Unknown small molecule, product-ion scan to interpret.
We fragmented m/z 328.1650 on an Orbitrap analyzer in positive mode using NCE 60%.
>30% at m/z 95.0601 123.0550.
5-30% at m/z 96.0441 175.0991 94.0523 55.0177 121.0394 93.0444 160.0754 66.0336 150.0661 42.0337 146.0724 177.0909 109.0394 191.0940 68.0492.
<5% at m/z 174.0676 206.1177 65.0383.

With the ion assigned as [M+H]+, the free molecule has mass 328.1650 - 1.0073 = 327.1577.
There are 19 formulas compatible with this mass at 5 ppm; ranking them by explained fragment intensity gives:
C13H22ClN7O +0.9 ppm, 100%
C12H22N7O2P +1.4 ppm, 100%
C18H21N3O3 -1.7 ppm, 100%
C11H18FN9O2 +3.0 ppm, 100%
Fragment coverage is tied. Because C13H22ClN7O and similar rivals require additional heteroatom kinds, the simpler C18H21N3O3 is chosen (-1.7 ppm; RDBE 10).
Subformula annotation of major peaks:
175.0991 C11H13NO+, loss of C7H9N2O2
123.0550 C6H7N2O+, loss of C12H15NO2
96.0441 C5H6NO+, loss of C13H16N2O2
95.0601 C5H7N2+, loss of C13H15NO3
94.0523 C5H6N2+, loss of C13H16NO3
Assign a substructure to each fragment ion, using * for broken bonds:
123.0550 *C(=O)c1ccnnc1C
95.0601 *c1ccnnc1C
94.0523 *c1ccnnc1C
Verdict: COc1cc2c(cc1OC)CCN(C(=O)c1ccnnc1C)CC2 (formula C18H21N3O3).
Heads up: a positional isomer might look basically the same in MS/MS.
